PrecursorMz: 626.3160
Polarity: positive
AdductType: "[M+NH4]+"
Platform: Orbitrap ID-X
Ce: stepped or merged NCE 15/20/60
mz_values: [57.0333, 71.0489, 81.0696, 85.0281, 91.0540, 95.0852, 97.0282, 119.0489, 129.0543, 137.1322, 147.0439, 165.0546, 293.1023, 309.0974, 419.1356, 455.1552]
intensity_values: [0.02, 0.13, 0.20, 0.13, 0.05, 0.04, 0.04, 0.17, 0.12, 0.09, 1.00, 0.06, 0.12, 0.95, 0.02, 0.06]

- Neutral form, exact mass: 608.2833
- Fragment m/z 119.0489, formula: C8H7O+
- What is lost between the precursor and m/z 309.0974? C16H31NO5
- Class-specific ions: 147.0439 = coumaroyl acylium, 91.0540 = benzyl/tropylium
- What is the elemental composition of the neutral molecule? C31H44O12
- Can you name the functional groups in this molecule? ester; phenol; alcohol; glycoside; benzene ring; prenyl
- SMILES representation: C1(O)C(OCC=C(C)CCC=C(C)C)OC(CO)C(OC(=O)C=Cc2ccc(O)cc2)C1OC1OC(C)C(O)C(O)C1O
- What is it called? ligurobustoside C
